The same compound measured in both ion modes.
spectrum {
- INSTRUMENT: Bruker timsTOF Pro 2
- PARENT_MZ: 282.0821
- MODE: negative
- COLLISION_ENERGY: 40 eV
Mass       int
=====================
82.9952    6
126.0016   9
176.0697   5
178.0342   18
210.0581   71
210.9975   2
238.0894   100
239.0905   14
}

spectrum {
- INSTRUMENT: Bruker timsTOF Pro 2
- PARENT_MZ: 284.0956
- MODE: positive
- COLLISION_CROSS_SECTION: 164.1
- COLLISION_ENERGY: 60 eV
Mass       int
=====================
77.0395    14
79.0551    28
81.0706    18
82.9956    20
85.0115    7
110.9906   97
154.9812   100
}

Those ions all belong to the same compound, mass 283.0894 from 282.0821 as [M-H]-, 283.0883 from 284.0956 as [M+H]+.
Suggest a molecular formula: C13H17NO4S. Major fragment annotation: from the [M-H]- precursor, 178.0342 C9H8NOS-, 126.0016 C5H4NOS-, 82.9952 C4H3S-. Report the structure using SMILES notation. COCCC1(NC(=O)c2ccc(C(=O)O)s2)CCC1. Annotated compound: 5-{[1-(2-methoxyethyl)cyclobutyl]carbamoyl}thiophene-2-carboxylic acid.
